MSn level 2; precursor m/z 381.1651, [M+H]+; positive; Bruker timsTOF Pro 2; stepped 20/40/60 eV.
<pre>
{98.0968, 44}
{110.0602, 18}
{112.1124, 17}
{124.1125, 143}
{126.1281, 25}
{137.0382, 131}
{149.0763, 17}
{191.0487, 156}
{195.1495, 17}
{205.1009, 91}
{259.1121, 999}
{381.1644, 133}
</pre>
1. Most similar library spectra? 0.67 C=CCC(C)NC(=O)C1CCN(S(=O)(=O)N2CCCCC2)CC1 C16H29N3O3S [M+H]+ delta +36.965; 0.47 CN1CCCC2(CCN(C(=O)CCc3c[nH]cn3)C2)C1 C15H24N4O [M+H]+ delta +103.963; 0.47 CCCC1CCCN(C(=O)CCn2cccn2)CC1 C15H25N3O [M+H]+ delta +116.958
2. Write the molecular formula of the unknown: C19H25FN2O3S
3. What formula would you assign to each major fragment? 191.0487 C6H11N2O3S+; 137.0382 C3H9N2O2S+; 98.0968 C6H12N+
4. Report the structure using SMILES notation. O=C(C1CCC1c1ccc(F)cc1)N1CC(S(=O)(=O)NC2CCCC2)C1
5. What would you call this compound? N-cyclopentyl-1-[2-(4-fluorophenyl)cyclobutanecarbonyl]azetidine-3-sulfonamide
